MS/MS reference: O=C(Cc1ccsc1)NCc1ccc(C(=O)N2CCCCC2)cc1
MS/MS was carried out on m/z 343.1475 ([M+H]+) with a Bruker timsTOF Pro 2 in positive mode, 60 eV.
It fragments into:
84.081: 6, 89.039: 6, 90.046: 8, 91.055: 100, 97.011: 26, 105.070: 4, 106.066: 7, 107.050: 5, 118.042: 6, 118.065: 6, 174.129: 27, 184.112: 7
CCS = 187.5
